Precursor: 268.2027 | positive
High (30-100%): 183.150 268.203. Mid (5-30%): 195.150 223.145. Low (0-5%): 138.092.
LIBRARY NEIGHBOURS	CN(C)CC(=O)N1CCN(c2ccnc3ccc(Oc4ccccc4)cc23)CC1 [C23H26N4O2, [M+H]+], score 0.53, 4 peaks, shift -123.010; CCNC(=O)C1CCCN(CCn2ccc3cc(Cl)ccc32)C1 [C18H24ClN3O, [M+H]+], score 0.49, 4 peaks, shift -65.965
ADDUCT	[M+H]+
NEUTRAL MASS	267.1947
CANDIDATE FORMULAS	C7H25N9S (+0.2 ppm), C11H26FN3O3 (-1.5 ppm), C14H25N3O2 (+2.8 ppm); 5 CHNOPSFCl formulas within 10 ppm
FORMULA	C14H25N3O2
PRECURSOR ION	C14H26N3O2+
FRAGMENTS	223.145 C12H19N2O2+; 195.150 C11H19N2O+; 183.150 C10H19N2O+
GROUPS	amide, tertiary amine, piperidine
SMILES	C=CCNC(=O)C(C)N1CCC(C(=O)NCC)CC1
INSTRUMENT	Bruker timsTOF Pro 2
COLLISION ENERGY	20 eV
